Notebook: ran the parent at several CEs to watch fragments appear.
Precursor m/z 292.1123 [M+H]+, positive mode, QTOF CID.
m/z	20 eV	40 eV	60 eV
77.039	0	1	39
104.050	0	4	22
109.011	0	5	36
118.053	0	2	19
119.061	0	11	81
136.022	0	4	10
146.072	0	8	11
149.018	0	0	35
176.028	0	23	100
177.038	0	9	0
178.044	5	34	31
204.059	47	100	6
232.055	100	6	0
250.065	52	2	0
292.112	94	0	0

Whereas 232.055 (C11H10N3OS+) is the most intense fragment under gentle conditions, 176.028 (C8H6N3S+) prevails under harsh ones.
1. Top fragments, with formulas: 250.065 C11H12N3O2S+, 232.055 C11H10N3OS+, 204.059 C10H10N3S+, 178.044 C8H8N3S+, 176.028 C8H6N3S+, 146.072 C8H8N3+, 109.011 C6H5S+, 77.039 C6H5+
2. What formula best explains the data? C14H17N3O2S
3. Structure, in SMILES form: CCCOC(=O)C(C)Sc1ncn(-c2ccccc2)n1
